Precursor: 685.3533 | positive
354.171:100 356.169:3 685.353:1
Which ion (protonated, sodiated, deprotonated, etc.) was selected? [2M+Na]+
Deduce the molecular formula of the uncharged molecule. C16H29NO4S
What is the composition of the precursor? C32H58N2NaO8S2+
Which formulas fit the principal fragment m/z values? 354.171 C16H29NNaO4S+
Instrument: Bruker timsTOF Pro 2
CE: 20 eV
Collision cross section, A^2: 258.4
